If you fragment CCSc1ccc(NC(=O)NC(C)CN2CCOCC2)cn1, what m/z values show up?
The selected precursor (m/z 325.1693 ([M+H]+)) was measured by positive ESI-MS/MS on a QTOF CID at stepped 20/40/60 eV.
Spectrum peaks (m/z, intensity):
ABUNDANT (over 30%): [128.1078 145.1342 181.0440 238.1016 325.1701]
LESS ABUNDANT (5 to 30%): [119.0246 153.0125 171.1139 210.0705]
LOW ABUNDANCE (up to 5%): [112.0221 153.0488 209.0629]
